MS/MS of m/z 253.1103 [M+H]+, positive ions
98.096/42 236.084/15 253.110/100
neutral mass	252.1029
formula	C13H17ClN2O
fragments	236.084 C13H15ClNO+; 98.096 C6H12N+
neutral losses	H3N (ammonia) to 236.084
groups	amide, secondary amine, benzene ring, aryl chloride
smiles	O=C(NC1CCCNCC1)c1cccc(Cl)c1
instrument	Orbitrap ID-X
collision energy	NCE 20%
